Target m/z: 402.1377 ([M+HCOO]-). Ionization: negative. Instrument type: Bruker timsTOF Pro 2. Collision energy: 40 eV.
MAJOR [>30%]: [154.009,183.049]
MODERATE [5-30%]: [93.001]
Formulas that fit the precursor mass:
C20H23NO3S (-1.0 ppm), C11H24ClN5O6 (-5.6 ppm), C10H21F6N5S (-7.5 ppm), C16H23NO8 (-8.0 ppm); 67 CHNOPSFCl formulas within 10 ppm
Which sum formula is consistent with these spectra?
C20H23NO3S
Proposed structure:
O=C(Cc1cccc(S(=O)(=O)CC)c1)NCc1ccc(C2CC2)cc1
